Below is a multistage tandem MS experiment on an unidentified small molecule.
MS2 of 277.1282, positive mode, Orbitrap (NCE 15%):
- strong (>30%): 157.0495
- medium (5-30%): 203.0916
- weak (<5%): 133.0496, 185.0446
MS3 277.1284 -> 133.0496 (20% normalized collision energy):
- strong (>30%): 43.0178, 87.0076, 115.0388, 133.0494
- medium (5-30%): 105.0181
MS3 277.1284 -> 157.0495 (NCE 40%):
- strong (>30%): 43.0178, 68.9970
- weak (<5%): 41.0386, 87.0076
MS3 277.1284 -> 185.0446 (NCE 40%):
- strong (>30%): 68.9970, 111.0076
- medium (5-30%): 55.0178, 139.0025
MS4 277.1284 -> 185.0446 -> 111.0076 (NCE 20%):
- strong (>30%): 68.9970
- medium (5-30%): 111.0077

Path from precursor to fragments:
C12H21O7+ -(C7H12O3)-> C5H9O4+
C12H21O7+ -(C5H12O3)-> C7H9O4+
C12H21O7+ -(C4H12O2)-> C8H9O5+ -(C3H6O2)-> C5H3O3+
{"adduct": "[M+H]+", "formula": "C12H20O7", "smiles": "CCOC(=O)CC(O)(CC(=O)OCC)C(=O)OCC", "name": "Triethyl"}
